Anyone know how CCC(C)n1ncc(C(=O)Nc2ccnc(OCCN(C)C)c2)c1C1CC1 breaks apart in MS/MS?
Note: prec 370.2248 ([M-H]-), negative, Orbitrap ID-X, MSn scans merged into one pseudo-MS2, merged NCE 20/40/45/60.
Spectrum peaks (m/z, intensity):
strong (>30%): 108.0328 109.0406 163.1240 180.1138 370.2247
medium (5-30%): 65.0144 68.0141 107.0614
